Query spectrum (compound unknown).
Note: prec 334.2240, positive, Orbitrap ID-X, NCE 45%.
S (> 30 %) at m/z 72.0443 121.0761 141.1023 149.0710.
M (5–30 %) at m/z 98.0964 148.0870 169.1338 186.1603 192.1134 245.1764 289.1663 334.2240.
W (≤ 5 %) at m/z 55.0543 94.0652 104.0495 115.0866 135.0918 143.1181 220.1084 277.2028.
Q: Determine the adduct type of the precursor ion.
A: [M+H]+
Q: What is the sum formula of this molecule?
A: C17H27N5O2
Q: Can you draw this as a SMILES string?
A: C1CN(C(=O)C2CCn3cncc3C2)C(C)(C)CN1C(=O)N(C)C
